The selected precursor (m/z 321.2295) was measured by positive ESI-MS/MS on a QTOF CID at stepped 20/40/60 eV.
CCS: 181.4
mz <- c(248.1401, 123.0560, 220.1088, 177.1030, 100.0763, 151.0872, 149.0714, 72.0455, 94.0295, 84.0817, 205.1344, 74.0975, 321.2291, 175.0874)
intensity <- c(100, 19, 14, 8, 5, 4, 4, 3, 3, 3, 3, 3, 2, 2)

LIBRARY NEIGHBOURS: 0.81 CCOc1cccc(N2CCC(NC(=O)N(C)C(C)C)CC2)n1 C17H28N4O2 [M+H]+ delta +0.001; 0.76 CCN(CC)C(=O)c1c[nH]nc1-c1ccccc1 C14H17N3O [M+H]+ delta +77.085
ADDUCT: [M+H]+
FORMULA: C17H28N4O2
NEUTRAL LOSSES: C4H11N (diethylamine) to 248.1401
DIAGNOSTIC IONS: 84.0817 = tetrahydropyridinium (piperidine type)
NAME: 1-[1-(6-ethoxypyridin-2-yl)piperidin-4-yl]-3,3-diethylurea
SMILES: C1CC(NC(=O)N(CC)CC)CCN1c1cccc(OCC)n1
